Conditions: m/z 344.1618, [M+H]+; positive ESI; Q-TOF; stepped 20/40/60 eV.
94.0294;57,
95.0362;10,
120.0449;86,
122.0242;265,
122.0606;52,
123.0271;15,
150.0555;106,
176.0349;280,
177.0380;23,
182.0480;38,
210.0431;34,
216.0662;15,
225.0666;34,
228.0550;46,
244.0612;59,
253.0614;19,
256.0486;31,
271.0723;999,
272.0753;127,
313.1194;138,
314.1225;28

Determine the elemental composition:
C18H21N3O4
Elucidated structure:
CNC(=O)c1cc(OC)ccc1NC(=O)c1ccc(OC(C)C)nc1
